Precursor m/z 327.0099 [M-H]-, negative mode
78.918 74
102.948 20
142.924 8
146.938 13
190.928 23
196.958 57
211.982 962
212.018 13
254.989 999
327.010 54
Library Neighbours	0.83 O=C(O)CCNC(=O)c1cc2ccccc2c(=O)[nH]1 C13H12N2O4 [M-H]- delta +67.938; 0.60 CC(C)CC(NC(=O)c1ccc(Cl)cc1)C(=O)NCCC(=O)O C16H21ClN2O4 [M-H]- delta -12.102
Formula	C11H13BrN4O3
Fragments	254.989 C8H8BrN4O-; 78.918 Br-
Smiles	CC(C)c1nn2cnn(CCC(=O)O)c(=O)c2c1Br
Instrument	Orbitrap ID-X
Collision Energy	NCE 15/20/60 merged
